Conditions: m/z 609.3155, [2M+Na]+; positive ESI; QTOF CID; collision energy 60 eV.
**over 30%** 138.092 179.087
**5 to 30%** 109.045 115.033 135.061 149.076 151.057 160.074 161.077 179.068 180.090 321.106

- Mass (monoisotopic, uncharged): 293.1627
- Best-fit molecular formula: C16H23NO4
- Determine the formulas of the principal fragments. 179.068 C8H12NaO3+; 160.074 C8H11NNaO+; 138.092 C8H12NO+
- Structure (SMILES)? CCOc1ccccc1NC(=O)CC(CC)(CC)C(=O)O
